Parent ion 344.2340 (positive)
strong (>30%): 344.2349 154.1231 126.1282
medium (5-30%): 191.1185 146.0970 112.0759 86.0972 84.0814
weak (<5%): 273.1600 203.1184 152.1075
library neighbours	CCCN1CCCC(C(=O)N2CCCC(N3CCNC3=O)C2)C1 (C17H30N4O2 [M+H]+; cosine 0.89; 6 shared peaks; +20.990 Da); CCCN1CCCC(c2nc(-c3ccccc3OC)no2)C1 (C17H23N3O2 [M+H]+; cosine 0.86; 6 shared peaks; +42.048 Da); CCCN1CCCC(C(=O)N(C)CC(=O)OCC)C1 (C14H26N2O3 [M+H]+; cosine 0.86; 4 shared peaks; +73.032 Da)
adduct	[M+H]+
formula	C20H29N3O2
fragments	154.1231 C9H16NO+; 146.0970 C10H12N+; 84.0814 C5H10N+
diagnostic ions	84.0814 = tetrahydropyridinium (piperidine type)
smiles	Cc1ccc(C(=O)NC2CCN(C(=O)NC3CCCCC3)CC2)cc1
instrument	Bruker timsTOF Pro 2
collision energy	40 eV
ccs	183.9
